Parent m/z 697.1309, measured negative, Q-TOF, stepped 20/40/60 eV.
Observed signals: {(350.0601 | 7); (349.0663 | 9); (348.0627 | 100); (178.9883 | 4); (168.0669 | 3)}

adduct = [2M-H]-
formula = C15H15ClF3NO3
fragments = 168.0669 C8H10NO3-
smiles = O=C(NC1CCC(C(=O)O)CC1)c1cc(Cl)cc(C(F)(F)F)c1
